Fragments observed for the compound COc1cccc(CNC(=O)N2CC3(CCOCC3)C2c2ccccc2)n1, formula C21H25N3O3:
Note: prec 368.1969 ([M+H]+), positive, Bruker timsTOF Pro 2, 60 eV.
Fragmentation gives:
m/z  intensity  annotation
77.0398  14  C6H5+
79.0427  5  C5H5N+
79.0554  10  C6H7+
91.0549  6  C7H7+
92.0505  7  C6H6N+
94.0659  10  C6H8N+
107.0372  8  C6H5NO+
115.0548  3  C9H7+
122.0607  100  C7H8NO+
128.0627  6  C10H8+
129.0700  3  C10H9+
141.0706  4  C11H9+
165.0671  3  C8H9N2O2+
Ion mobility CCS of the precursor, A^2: 190.6
